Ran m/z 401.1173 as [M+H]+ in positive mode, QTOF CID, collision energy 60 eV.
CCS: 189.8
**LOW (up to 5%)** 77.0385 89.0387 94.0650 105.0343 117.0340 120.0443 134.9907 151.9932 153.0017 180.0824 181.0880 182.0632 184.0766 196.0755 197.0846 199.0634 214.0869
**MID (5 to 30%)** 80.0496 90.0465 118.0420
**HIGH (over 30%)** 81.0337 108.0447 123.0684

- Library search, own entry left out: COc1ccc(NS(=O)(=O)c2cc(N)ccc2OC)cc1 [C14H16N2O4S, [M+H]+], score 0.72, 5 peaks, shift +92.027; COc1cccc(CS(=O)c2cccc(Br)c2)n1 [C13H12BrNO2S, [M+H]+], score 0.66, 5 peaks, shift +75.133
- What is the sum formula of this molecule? C20H20N2O5S
- Connectivity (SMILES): COc1ccccc1NS(=O)(=O)c1cc(C(=O)NCc2ccco2)ccc1C
